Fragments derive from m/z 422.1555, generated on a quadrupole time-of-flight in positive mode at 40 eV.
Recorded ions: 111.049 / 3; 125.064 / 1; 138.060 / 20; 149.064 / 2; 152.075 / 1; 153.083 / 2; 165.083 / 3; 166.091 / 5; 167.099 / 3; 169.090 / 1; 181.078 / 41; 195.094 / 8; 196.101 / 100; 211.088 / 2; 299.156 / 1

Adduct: [M+H]+
Neutral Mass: 421.1472
Precursor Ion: C20H25FN3O4S+
Fragments: 195.094 C10H12FN2O+; 181.078 C9H10FN2O+; 167.099 C9H12FN2+; 165.083 C9H10FN2+
Formula: C20H24FN3O4S
Rdbe: 10
Groups: amide; aniline nitrogen; sulfonamide; benzene ring; morpholine; aryl fluoride
Smiles: CC(=O)NCCc1ccc(S(=O)(=O)Nc2cc(F)cc(N3CCOCC3)c2)cc1
